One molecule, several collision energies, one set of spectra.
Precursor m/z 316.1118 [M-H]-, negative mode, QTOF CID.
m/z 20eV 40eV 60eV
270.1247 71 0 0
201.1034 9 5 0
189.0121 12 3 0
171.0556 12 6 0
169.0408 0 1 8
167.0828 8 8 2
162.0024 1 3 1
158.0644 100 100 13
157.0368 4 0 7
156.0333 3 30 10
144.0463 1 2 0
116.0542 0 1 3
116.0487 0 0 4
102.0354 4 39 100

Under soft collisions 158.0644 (C7H12NOS-) leads; under hard collisions 102.0354 (C7H4N-) leads.
Fragments: 270.1247 C15H16N3O2-, 189.0121 C9H5N2OS-, 171.0556 C10H7N2O-, 158.0644 C7H12NOS-, 156.0333 C9H4N2O-, 102.0354 C7H4N-
Formula: C16H19N3O2S
Smiles: CC(C)CNC(=O)C1CSCN1C(=O)c1cccc(C#N)c1
